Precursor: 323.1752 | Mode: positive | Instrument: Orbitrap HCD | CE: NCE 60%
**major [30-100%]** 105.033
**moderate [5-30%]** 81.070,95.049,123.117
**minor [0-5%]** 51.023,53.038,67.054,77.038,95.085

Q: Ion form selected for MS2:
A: [M+H]+
Q: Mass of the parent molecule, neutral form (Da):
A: 322.1681
Q: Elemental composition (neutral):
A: C20H22N2O2
Q: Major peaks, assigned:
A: 105.033 C7H5O+; 95.049 C6H7O+; 81.070 C6H9+; 77.038 C6H5+
Q: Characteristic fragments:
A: 105.033 = benzoyl; 77.038 = phenyl
Q: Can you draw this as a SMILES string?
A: CC1CN(C(=O)c2ccccc2)C(C)CN1C(=O)c1ccccc1
